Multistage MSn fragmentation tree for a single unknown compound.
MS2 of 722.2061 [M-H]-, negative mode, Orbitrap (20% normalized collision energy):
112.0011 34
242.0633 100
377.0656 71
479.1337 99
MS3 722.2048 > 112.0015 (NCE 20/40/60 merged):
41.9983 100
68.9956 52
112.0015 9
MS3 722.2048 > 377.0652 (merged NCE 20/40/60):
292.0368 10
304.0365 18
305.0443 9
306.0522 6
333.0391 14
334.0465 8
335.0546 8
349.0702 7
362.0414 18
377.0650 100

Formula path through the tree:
C34H35F3NO13- -(C32H34O12)-> C2HF3NO-
1. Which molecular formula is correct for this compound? C34H36F3NO13
2. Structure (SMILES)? C1c2c(O)c3c(c(O)c2C(OC2CC(NC(=O)C(F)(F)F)C(O)C(C)O2)CC1(O)C(=O)COC(=O)CCCC)C(=O)c1c(OC)cccc1C3=O
3. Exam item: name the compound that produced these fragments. Valrubicin
